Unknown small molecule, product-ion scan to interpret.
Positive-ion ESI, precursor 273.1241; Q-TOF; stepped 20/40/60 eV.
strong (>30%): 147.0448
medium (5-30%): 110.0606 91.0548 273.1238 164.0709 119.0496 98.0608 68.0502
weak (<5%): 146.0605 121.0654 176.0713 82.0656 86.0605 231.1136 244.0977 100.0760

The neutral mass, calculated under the [M+H]+ assumption, is 273.1241 - 1.0073 = 272.1168 Da.
The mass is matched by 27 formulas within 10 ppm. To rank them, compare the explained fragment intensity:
C15H16N2O3 +2.7 ppm, 100%
C9H17N6O2P +6.5 ppm, 100%
C8H13FN8O2 +8.4 ppm, 99%
Tie-break: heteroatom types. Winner C15H16N2O3 (+2.7 ppm, RDBE 9); runner-up C9H17N6O2P needs more element kinds.
Annotated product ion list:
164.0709 C9H10NO2+, loss of C6H7NO
147.0448 C9H7O2+, loss of C6H10N2O
119.0496 C8H7O+, loss of C7H10N2O2
110.0606 C6H8NO+, loss of C9H9NO2
98.0608 C5H8NO+, loss of C10H9NO2
91.0548 C7H7+, loss of C8H10N2O3; benzyl/tropylium
68.0502 C4H6N+, loss of C11H11NO3
Candidate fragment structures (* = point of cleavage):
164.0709 *NC(=O)c1ccc2c(c1)CCO2
147.0448 *C(=O)c1ccc2c(c1)CCO2
119.0496 *c1ccc2c(c1)CCO2
110.0606 *Cc1c(C)noc1C
Which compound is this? N-[(3,5-dimethyl-1,2-oxazol-4-yl)methyl]-2,3-dihydro-1-benzofuran-5-carboxamide, C15H16N2O3, SMILES Cc1noc(C)c1CNC(=O)c1ccc2c(c1)CCO2.
